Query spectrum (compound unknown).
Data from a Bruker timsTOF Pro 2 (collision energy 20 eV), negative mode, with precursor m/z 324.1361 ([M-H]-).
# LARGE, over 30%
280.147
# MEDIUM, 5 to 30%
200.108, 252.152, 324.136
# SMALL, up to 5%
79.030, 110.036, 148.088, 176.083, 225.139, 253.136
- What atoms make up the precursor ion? C18H18N3O3-
- Fragment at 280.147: C17H18N3O-
- Proposed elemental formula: C18H19N3O3
- Predicted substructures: carboxylic acid; amide; benzene ring; pyrrolidine
- Putative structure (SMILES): O=C(O)c1cnc(C(=O)N2CCCC2CCc2ccccc2)cn1
